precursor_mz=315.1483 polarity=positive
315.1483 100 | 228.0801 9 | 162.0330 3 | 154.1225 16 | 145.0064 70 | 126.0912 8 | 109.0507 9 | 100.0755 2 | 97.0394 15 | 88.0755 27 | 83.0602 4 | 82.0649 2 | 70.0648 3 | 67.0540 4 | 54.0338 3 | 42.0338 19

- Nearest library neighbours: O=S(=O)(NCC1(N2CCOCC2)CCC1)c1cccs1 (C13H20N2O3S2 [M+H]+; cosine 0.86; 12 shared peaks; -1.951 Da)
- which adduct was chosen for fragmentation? [M+H]+
- Formula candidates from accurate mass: C13H22N4O3S (-0.8 ppm), C14H28Cl2O3 (-1.7 ppm), C21H18N2O (-2.8 ppm), C15H23ClN2O3 (+4.1 ppm), C10H23FN4O4S (-4.4 ppm); 20 CHNOPSFCl formulas within 5 ppm
- So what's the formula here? C13H22N4O3S
- Formula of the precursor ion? C13H23N4O3S+
- Groups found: tertiary amine, sulfonamide, morpholine, pyrazole
- Which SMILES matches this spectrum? Cn1cc(S(=O)(=O)NCC2(N3CCOCC3)CCC2)cn1
- Which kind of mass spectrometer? Orbitrap ID-X, MSn scans merged into one pseudo-MS2
- Which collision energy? NCE 20/30/40/45/60 merged
